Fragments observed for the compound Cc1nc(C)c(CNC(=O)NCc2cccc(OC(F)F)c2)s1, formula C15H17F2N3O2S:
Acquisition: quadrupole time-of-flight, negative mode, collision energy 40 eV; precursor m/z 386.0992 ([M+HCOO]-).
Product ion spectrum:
70.996 13
74.007 10
100.023 15 C4H6NS-
112.022 97
120.045 49 C7H6NO-
122.061 19 C7H8NO-
126.003 23
141.049 100 C6H9N2S-
148.040 82 C8H6NO2-
170.041 30
198.037 43 C9H6F2NO2-
215.065 11
CCS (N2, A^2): 186.9
